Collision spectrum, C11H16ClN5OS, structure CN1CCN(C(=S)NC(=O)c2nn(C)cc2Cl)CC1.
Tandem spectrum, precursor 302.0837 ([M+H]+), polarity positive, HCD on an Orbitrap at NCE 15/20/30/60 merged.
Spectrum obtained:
42.034	9	C2H4N+
84.081	12	C5H10N+
86.006	20	C3H4NS+
101.107	63	C5H13N2+
143.001	7	C5H4ClN2O+
143.063	100	C6H11N2S+
302.084	12	C11H17ClN5OS+
